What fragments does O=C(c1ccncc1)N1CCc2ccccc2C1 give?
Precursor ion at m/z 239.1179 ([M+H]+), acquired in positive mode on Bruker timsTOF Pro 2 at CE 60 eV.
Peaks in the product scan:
{"mz_array": [77.0388,78.0343,79.0421,80.0499,89.0389,90.0467,91.0544,95.0612,96.0449,103.0548,105.0705,115.0545,117.0577,130.0654,132.0811,142.0659],
 "intensity_array": [2,8,46,100,3,3,10,2,3,2,6,24,13,3,5,3]}
CCS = 162.0
